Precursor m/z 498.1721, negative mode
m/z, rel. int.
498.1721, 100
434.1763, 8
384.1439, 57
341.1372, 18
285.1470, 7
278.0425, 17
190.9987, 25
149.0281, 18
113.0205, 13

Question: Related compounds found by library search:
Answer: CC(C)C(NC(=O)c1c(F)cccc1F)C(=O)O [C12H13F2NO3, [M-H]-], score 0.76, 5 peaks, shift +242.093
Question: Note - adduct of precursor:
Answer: [M-H]-
Question: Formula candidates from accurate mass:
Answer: C20H32F3N3O4S2 (+1.5 ppm), C22H34Cl2F3N3S (-1.8 ppm), C27H27F2NO6 (-2.5 ppm), C17H32Cl2FN9OS (-3.6 ppm), C18H30FN3O12 (-4.0 ppm); 158 CHNOPSFCl formulas within 5 ppm
Question: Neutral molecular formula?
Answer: C27H27F2NO6
Question: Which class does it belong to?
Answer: Carboxylic acids and derivatives / Amino acids, peptides, and analogues
Question: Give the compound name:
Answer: Firategrast
Question: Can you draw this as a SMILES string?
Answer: CCOCc1cc(OC)c(-c2ccc(CC(NC(=O)c3c(F)cccc3F)C(=O)O)cc2)c(OC)c1
Question: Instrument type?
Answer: Orbitrap ID-X
Question: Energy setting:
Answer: 20% (normalized)
